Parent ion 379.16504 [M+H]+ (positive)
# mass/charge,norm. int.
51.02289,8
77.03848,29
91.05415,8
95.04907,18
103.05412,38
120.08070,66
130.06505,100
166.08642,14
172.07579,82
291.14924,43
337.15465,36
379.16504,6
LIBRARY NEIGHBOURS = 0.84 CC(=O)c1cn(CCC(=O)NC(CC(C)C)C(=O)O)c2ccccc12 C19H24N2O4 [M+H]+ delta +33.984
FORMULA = C22H22N2O4
RDBE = 13
CLASS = Organic acids and derivatives > Carboxylic acids and derivatives > Amino acids, peptides, and analogues
NAME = EiM08-13451
SMILES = O=C(CCn1cc(C(C)=O)c2ccccc21)NC(Cc1ccccc1)C(=O)O
INSTRUMENT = Orbitrap ID-X, MSn scans merged into one pseudo-MS2
COLLISION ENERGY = stepped or merged NCE 20/30/40/60
